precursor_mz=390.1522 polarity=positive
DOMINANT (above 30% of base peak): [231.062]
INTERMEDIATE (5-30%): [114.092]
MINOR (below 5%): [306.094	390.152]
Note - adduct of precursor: [M+H]+. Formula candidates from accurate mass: C15H25FN5O2PS (-0.4 ppm), C21H21F2NO4 (+2.7 ppm), C11H28ClN7O2S2 (+3.8 ppm), C11H25F2N7O2S2 (-7.7 ppm), C19H21ClFN5O (+7.9 ppm); 109 CHNOPSFCl formulas within 10 ppm. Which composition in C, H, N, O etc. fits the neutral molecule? C21H21F2NO4. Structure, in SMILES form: Cc1cc(F)ccc1-c1ccc(C(=O)N(CC(=O)O)C2CCOCC2)cc1F. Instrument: Bruker timsTOF Pro 2. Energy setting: 20 eV. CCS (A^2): 194.9.
